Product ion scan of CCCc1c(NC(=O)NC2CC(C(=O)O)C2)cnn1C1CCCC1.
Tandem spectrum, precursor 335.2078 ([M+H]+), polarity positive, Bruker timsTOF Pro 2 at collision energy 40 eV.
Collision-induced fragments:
strong (>30%): 152.0826 [C7H10N3O+]
medium (5-30%): 109.0767 [C6H9N2+] 110.0354 126.1033 [C6H12N3+] 267.1461 [C12H19N4O3+]
weak (<5%): 98.0607 [C5H8NO+] 116.0713 [C5H10NO2+]
CCS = 188.1
